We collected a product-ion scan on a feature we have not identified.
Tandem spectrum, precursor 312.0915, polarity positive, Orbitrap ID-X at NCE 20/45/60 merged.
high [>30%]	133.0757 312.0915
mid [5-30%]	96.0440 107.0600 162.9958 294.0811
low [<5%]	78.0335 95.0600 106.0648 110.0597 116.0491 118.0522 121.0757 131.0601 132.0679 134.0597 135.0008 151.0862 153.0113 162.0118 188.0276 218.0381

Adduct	[M+H]+
Neutral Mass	311.0841
Precursor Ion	C15H14N5OS+
Fragments	294.0811 C15H12N5S+, 162.9958 C7H3N2OS+, 133.0757 C8H9N2+, 132.0679 C8H8N2+, 107.0600 C6H7N2+
Neutral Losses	H2O (water) to 294.0811
Formula	C15H13N5OS
Rdbe	12
Groups	amide; benzene ring; pyridine
Smiles	O=C(NC1CN(c2ccccn2)C1)c1ccc2nsnc2c1
Name	N-[1-(pyridin-2-yl)azetidin-3-yl]-2,1,3-benzothiadiazole-5-carboxamide
